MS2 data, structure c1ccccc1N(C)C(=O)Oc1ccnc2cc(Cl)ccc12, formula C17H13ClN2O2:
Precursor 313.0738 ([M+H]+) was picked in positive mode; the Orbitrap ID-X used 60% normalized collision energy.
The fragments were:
53.038 2
65.038 4
77.038 14
79.054 10
93.033 3
95.049 16
105.044 5
106.065 100
134.060 19
